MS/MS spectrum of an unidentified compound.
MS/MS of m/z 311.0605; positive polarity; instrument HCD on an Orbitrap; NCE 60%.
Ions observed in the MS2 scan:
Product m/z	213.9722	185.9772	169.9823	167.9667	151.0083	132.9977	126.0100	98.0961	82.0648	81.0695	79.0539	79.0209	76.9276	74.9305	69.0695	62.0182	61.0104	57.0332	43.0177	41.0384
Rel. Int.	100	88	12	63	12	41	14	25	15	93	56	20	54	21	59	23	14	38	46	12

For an [M+H]+ ion, the uncharged species has mass 311.0605 - 1.0073 = 310.0532 Da.
Formula: C14H15ClN2O2S, -3.4 ppm, RDBE 8 (one of 40 candidates at 5 ppm).
So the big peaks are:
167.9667 C7H3ClNS+, loss of C7H13NO2
81.0695 C6H9+, loss of C8H7ClN2O2S
79.0539 C6H7+, loss of C8H9ClN2O2S
69.0695 C5H9+, loss of C9H7ClN2O2S
43.0177 C2H3O+, loss of C12H13ClN2OS
Assigned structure O=C(c1nc2cc(Cl)ccc2s1)N1CCC(CO)CC1; molecular formula C14H15ClN2O2S.
